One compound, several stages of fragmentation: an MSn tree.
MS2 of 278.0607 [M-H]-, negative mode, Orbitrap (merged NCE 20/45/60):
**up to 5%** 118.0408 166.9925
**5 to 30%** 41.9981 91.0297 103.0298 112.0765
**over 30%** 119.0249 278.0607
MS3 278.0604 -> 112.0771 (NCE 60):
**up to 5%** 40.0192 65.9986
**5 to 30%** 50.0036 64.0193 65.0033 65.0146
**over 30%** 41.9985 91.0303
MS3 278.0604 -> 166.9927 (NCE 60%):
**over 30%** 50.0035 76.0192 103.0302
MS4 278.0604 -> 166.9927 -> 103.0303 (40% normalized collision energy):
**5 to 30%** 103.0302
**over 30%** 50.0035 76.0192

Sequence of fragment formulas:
C12H12N3O3S- -(C6H2N2O2S)-> C6H10NO-
C12H12N3O3S- -(C6H9NO)-> C6H3N2O2S- -(O2S)-> C6H3N2-
- Which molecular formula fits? C12H13N3O3S
- Can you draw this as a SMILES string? c1ncc(C#N)cc1S(=O)(=O)NC(=O)C1CCCC1
